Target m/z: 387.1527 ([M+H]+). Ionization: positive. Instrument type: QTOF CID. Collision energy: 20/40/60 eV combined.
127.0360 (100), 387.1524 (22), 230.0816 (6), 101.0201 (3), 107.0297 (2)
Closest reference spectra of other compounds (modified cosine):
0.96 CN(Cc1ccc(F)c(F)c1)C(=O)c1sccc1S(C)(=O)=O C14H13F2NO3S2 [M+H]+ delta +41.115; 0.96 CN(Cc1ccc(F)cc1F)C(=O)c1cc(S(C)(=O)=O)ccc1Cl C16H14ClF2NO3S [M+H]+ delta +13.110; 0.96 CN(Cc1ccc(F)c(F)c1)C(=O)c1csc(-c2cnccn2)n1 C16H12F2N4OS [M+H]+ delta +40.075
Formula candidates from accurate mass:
C9H23F4N6O4P (-0.1 ppm), C21H20F2N2O3 (+3.2 ppm), C12H26N4O8S (-4.4 ppm), C13H28Cl2N6OS (+8.3 ppm); 116 CHNOPSFCl formulas within 10 ppm
What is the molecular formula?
C21H20F2N2O3
Peak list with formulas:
230.0816 C13H12NO3+; 127.0360 C7H5F2+
Deduced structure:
CCCCN1C(=O)c2ccc(C(=O)N(C)Cc3ccc(F)cc3F)cc2C1=O
What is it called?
2-butyl-N-[(2,4-difluorophenyl)methyl]-N-methyl-1,3-dioxo-2,3-dihydro-1H-isoindole-5-carboxamide
